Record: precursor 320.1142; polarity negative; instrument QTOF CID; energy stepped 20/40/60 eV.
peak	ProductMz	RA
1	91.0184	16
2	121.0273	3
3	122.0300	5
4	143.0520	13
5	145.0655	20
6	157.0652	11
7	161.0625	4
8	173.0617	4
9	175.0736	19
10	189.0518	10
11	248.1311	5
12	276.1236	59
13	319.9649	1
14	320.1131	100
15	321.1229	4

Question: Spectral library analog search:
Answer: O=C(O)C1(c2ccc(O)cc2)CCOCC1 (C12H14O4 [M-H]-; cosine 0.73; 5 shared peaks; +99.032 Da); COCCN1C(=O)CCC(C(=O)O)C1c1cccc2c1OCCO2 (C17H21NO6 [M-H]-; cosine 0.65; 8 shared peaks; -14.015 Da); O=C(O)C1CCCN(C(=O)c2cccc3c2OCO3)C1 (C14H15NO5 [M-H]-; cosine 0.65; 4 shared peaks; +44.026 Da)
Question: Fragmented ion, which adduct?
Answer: [M-H]-
Question: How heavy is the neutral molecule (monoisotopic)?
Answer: 321.1212
Question: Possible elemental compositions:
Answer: C16H19NO6 (+0.7 ppm), C10H20F4N3O2P (-4.5 ppm), C11H19F4NO5 (+4.8 ppm), C17H20FNO2S (+5.0 ppm); 46 CHNOPSFCl formulas within 10 ppm
Question: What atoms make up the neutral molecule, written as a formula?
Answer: C16H19NO6
Question: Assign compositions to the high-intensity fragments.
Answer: 276.1236 C15H18NO4-, 248.1311 C14H18NO3-, 157.0652 C11H9O-, 145.0655 C10H9O-, 91.0184 C6H3O-
Question: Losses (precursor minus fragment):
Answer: CO2 (carbon dioxide) to 276.1236
Question: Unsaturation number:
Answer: 8
Question: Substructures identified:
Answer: carboxylic acid; lactam; methoxy; benzene ring
Question: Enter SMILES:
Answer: COCCN1C(=O)CCC(C(=O)O)C1c1cccc2c1OCO2
